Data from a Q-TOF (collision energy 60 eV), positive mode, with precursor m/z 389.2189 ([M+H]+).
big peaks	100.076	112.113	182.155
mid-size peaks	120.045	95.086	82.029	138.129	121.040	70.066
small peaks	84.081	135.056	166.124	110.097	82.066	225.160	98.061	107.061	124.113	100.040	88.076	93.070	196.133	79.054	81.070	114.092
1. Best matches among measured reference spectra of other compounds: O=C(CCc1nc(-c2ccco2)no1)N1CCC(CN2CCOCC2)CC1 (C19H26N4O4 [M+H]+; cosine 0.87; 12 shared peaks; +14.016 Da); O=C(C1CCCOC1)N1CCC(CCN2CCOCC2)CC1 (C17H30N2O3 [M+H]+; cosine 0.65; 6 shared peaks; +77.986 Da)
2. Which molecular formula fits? C20H28N4O4
3. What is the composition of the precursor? C20H29N4O4+
4. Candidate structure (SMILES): O=C(CCc1nc(-c2ccco2)no1)N1CCC(CCN2CCOCC2)CC1
